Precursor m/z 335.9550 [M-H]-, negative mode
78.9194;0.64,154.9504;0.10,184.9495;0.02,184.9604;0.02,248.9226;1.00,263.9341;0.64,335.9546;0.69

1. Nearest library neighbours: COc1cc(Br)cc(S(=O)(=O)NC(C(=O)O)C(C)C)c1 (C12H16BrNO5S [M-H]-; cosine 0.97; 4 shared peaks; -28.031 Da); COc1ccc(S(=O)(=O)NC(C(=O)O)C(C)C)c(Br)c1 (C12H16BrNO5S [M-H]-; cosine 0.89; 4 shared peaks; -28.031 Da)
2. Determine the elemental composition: C10H12BrNO5S
3. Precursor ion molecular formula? C10H11BrNO5S-
4. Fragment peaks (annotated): 263.9341 C7H7BrNO3S-; 248.9226 C7H6BrO3S-; 78.9194 Br-
5. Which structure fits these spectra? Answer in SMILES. COc1ccc(S(=O)(=O)NC(C)C(=O)O)cc1Br
6. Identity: (2R)-2-(3-bromo-4-methoxybenzenesulfonamido)propanoic acid
7. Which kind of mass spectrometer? Bruker timsTOF Pro 2
8. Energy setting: 20/40/60 eV combined
9. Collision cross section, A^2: 165.1
